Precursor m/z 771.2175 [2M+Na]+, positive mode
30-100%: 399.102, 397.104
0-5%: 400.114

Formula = C18H19ClN4O3
Rdbe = 11
Instrument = Bruker timsTOF Pro 2
Collision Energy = 20 eV
Ccs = 255.6
